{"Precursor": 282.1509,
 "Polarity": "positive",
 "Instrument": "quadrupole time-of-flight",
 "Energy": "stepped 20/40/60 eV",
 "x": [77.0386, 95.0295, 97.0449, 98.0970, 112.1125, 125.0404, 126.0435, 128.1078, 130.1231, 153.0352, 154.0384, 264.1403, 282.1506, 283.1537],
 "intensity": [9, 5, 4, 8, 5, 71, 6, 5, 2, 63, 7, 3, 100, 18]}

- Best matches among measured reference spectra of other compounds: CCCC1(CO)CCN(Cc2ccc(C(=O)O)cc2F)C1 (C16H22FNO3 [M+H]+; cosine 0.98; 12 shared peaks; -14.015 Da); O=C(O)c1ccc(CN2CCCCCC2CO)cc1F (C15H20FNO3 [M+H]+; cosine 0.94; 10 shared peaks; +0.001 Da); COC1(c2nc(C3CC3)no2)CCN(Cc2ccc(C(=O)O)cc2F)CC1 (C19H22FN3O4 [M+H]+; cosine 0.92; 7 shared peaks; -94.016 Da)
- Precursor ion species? [M+H]+
- Exact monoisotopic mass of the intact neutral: 281.1427
- Molecular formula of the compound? C15H20FNO3
- Which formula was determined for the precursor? C15H21FNO3+
- Inferred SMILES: O=C(O)c1ccc(CN2CCCCCC2CO)c(F)c1
